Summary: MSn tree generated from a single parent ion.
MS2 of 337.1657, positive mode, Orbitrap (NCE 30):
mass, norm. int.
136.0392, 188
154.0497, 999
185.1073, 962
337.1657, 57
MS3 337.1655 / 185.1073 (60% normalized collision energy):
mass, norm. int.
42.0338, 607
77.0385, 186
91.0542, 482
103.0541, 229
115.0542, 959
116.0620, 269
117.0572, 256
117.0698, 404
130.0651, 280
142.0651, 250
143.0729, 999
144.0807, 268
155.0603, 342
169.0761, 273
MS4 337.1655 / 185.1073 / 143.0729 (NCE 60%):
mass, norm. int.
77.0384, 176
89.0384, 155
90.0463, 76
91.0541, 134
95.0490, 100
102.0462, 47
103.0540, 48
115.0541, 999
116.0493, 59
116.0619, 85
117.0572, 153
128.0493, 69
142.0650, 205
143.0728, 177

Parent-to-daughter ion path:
C19H21N4O2+, minus C7H8N2O2 gives C12H13N2+, minus C2H4N gives C10H9N+
ADDUCT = [M+H]+
FORMULA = C19H20N4O2
SMILES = Cn1cc(-c2ccc(CCNC(=O)c3cccn(C)c3=O)cc2)cn1
NAME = 1-methyl-N-{2-[4-(1-methyl-1H-pyrazol-4-yl)phenyl]ethyl}-2-oxo-1,2-dihydropyridine-3-carboxamide
